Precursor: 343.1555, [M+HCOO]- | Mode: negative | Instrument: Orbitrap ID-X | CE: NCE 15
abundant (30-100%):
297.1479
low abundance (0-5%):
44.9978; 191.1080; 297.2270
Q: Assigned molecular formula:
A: C19H22O3
Q: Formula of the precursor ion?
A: C20H23O5-
Q: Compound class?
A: Linear diarylheptanoids
Q: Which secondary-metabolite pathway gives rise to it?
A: Shikimates and Phenylpropanoids / Diarylheptanoids / Linear diarylheptanoids
Q: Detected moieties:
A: ketone; phenol; benzene ring
Q: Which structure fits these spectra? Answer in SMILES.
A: O=C(CCCCc1ccc(O)cc1)CCc1ccc(O)cc1
Q: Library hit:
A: Acerogenin G
Q: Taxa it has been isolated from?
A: Parthenocissus tricuspidata, Curcuma kwangsiensis, Acer maximowiczianum
